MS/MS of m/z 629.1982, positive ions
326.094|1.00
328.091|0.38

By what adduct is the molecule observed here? [2M+Na]+
MONOISOTOPIC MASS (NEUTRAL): 303.1037
Formula: C14H19ClFNO3
Which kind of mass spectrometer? Bruker timsTOF Pro 2
CE: 20 eV
CCS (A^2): 239.8
